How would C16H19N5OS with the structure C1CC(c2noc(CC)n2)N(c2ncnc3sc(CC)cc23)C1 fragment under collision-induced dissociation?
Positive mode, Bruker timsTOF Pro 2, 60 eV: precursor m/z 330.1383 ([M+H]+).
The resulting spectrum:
163.0330   100 <C8H7N2S+>
164.0386   54 <C8H8N2S+>
165.0383   43
204.0598   39 <C10H10N3S+>
190.0382   37
178.0530   32
148.0097   32 <C7H4N2S+>
192.0598   31 <C9H10N3S+>
205.0628   29
232.0909   28 <C12H14N3S+>
180.0595   27 <C8H10N3S+>
217.0641   25
259.1016   25
191.0507   21
216.0578   18 <C11H10N3S+>
150.0248   18 <C7H6N2S+>
137.0194   18
189.0350   18
149.0170   17 <C7H5N2S+>
177.0386   15
Collision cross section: 174.5
